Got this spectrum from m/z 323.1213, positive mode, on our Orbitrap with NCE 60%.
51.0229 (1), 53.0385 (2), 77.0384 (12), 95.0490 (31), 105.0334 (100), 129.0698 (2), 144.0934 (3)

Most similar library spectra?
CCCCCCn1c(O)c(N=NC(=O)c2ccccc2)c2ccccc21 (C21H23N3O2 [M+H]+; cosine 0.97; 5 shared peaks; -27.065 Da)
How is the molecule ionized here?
[M+H]+
Monoisotopic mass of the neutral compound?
322.1140
Molecular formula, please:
C19H18N2OS
Predicted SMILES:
Cc1cc(C)c(-c2csc(NC(=O)c3ccccc3)n2)c(C)c1
Identified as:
INH6
